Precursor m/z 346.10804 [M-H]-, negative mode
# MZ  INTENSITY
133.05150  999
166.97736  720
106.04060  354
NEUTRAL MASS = 347.1149
FORMULA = C16H18ClN5O2
SMILES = CCOc1c(Cl)cc(CNc2ccc3nc(C)nn3n2)cc1OC
INSTRUMENT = Orbitrap ID-X
COLLISION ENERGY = NCE 60
